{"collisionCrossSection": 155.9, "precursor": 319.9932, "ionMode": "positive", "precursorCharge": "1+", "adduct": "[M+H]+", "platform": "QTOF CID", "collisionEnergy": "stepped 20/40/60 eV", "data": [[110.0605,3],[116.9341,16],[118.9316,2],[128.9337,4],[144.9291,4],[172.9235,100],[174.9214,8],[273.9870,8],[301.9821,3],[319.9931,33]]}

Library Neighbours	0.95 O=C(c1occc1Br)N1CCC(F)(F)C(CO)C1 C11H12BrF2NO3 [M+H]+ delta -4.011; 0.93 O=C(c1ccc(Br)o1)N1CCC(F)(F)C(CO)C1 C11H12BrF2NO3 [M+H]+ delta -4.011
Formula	C11H11BrFNO4
Fragments	301.9821 C11H10BrFNO3+, 273.9870 C10H10BrFNO2+, 172.9235 C5H2BrO2+, 128.9337 C4H2Br+, 116.9341 C3H2Br+
Neutral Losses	H2O (water) to 301.9821, CH2O2 (formic acid (or H2O + CO)) to 273.9870
Smiles	O=C(c1occc1Br)N1CCC(CF)(C(=O)O)C1
